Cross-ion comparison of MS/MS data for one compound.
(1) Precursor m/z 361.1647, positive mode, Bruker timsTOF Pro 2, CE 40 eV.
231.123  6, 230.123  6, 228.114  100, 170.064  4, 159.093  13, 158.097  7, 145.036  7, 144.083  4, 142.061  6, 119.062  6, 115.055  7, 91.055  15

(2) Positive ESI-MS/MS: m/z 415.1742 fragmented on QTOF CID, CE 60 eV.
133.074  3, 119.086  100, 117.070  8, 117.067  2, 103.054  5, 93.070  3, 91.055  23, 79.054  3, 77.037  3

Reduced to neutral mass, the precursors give 392.1836 from 361.1647 as [M+H-CH3OH]+; 392.1850 from 415.1742 as [M+Na]+.
{"formula": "C22H24N4O3", "fragments": "from the [M+H-CH3OH]+ precursor, 228.114 C13H14N3O+, 91.055 C7H7+", "smiles": "COC(=O)Cc1ccccc1NC(=O)c1nc(C)n(-c2ccccc2C(C)C)n1"}
